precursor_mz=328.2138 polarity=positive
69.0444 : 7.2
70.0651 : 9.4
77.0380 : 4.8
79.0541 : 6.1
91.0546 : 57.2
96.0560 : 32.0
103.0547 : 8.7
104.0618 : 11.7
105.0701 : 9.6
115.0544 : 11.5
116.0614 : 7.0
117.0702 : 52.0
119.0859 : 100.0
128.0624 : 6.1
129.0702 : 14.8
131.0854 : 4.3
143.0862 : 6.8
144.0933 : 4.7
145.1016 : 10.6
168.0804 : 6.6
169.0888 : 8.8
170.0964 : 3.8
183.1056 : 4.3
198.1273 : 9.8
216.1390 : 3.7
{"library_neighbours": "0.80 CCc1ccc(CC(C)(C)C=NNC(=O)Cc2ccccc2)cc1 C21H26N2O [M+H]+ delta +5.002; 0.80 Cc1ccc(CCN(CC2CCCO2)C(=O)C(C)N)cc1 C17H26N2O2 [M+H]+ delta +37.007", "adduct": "[M+H]+", "neutral_mass": "327.2059", "candidate_formulas": "C15H26FN5O2 (-1.6 ppm), C18H25N5O (+1.9 ppm), C17H29NO5 (+6.0 ppm), C13H31FN3O3P (-6.7 ppm); 17 CHNOPSFCl formulas within 10 ppm", "formula": "C18H25N5O", "smiles": "C1CCN(C(=O)NCc2ncn(C)n2)CC1c1ccc(CC)cc1", "instrument": "Bruker timsTOF Pro 2", "collision_energy": "60 eV", "ccs": "181.1"}
